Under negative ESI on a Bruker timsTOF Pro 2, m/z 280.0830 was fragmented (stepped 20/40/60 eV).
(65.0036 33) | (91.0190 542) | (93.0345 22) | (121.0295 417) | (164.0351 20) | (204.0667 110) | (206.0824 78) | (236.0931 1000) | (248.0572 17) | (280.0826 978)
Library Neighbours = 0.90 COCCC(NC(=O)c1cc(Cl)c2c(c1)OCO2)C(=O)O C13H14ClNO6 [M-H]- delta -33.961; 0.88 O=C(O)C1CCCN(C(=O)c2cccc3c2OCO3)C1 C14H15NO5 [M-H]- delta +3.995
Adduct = [M-H]-
Neutral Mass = 281.0899
Candidate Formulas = C13H15NO6 (+1.2 ppm), C10H16FNO7 (-2.9 ppm), C11H12FN5O3 (-7.6 ppm); 22 CHNOPSFCl formulas within 10 ppm
Formula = C13H15NO6
Neutral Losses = CO2 (carbon dioxide) to 236.0931
Smiles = COCCC(NC(=O)c1ccc2c(c1)OCO2)C(=O)O
